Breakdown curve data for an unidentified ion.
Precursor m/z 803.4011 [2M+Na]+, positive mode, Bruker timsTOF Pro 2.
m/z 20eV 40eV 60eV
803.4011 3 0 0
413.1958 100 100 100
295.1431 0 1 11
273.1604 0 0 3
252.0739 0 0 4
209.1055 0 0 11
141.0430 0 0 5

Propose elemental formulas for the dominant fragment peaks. 413.1958 C23H26N4NaO2+, 209.1055 C12H14N2Na+. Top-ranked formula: C23H26N4O2. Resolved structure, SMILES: Cc1ccc(CC2CN(C(=O)NCC(C)c3nc(-c4ccccc4)no3)C2)cc1.
